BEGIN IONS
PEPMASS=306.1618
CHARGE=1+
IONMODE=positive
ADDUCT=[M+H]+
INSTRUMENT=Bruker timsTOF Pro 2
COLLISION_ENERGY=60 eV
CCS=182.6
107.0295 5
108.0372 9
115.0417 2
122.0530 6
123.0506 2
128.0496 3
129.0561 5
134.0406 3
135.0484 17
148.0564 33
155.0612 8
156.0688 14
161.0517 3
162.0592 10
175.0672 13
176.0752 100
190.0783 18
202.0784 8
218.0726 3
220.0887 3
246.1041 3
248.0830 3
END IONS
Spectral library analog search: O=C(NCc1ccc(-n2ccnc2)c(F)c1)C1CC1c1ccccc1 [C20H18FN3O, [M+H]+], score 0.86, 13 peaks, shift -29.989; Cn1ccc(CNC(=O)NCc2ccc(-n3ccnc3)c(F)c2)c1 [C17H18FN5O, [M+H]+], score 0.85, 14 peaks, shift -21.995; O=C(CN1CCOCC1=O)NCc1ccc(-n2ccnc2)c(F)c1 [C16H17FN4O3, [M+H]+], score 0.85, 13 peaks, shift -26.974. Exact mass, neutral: 305.1540. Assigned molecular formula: C16H20FN3O2. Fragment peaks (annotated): 190.0783 C10H9FN3+, 176.0752 C10H9FN2+, 135.0484 C8H6FN+. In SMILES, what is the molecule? CCOC(CC)C(=O)NCc1ccc(-n2ccnc2)c(F)c1. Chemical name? 2-ethoxy-N-{[3-fluoro-4-(1H-imidazol-1-yl)phenyl]methyl}butanamide.
